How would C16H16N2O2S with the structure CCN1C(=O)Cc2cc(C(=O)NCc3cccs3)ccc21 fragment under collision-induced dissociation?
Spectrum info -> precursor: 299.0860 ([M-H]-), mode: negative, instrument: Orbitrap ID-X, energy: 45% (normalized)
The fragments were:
41.9980 <198> <CNO->
131.0371 <103> <C8H5NO->
132.0446 <418> <C8H6NO->
159.0682 <130> <C10H9NO->
160.0758 <611> <C10H10NO->
270.0462 <149> <C14H10N2O2S->
271.0535 <999> <C14H11N2O2S->
299.0845 <533> <C16H15N2O2S->
